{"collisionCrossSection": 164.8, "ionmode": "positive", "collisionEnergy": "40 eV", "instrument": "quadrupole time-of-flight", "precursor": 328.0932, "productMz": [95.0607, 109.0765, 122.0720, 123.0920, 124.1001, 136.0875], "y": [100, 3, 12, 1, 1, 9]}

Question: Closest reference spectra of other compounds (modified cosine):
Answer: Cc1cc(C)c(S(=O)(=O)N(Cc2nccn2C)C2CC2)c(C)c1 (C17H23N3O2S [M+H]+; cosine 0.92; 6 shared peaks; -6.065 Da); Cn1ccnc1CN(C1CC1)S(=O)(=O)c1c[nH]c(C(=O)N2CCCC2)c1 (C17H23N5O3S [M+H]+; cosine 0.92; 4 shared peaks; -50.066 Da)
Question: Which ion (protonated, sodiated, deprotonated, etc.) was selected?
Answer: [M+H]+
Question: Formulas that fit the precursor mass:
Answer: C15H19FNO2PS (+0.3 ppm), C14H15F2N3O2S (+1.9 ppm), C13H14FN3O6 (-2.3 ppm); 68 CHNOPSFCl formulas within 10 ppm
Question: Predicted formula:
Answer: C14H15F2N3O2S
Question: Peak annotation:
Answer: 95.0607 C5H7N2+
Question: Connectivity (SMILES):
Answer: Cn1ccnc1CN(C1CC1)S(=O)(=O)c1cc(F)ccc1F
Question: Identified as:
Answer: N-cyclopropyl-2,5-difluoro-N-[(1-methyl-1H-imidazol-2-yl)methyl]benzene-1-sulfonamide
